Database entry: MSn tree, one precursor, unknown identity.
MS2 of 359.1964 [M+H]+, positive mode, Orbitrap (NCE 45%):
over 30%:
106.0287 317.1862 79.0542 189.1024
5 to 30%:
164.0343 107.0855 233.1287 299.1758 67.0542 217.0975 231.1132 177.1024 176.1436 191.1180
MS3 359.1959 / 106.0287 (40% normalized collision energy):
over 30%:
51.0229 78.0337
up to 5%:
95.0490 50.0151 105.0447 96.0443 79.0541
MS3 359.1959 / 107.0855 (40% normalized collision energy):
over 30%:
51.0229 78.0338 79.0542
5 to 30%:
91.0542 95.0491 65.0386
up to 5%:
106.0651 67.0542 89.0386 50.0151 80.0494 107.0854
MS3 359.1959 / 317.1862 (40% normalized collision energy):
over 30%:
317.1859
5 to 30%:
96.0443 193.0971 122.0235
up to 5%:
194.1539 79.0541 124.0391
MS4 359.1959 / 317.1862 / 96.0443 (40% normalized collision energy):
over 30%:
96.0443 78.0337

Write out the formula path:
C20H27N2O4+, minus C14H23NO3 gives C6H4NO+
C20H27N2O4+, minus C12H16N2O4 gives C8H11+
C20H27N2O4+, minus C2H2O gives C18H25N2O3+, minus C13H19NO2 gives C5H6NO+
formula: C20H26N2O4
smiles: COC(=O)c1ccnc(C(=O)N2CC(C)(C)OC3(CC4CCC3C4)C2)c1
